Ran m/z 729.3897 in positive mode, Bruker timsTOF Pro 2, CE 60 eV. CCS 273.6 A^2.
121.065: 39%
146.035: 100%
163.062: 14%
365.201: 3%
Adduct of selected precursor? [2M+H]+
Give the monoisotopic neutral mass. 364.1899
So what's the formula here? C21H24N4O2
What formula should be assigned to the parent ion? C42H49N8O4+
Annotate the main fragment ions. 163.062 C7H7N4O+; 146.035 C7H4N3O+; 121.065 C8H9O+
Substructure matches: amide; methoxy; benzene ring; pyrazole; pyrimidine
Structure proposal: COc1ccc(C2(CNC(=O)c3cnn4cccnc34)CCCCC2)cc1
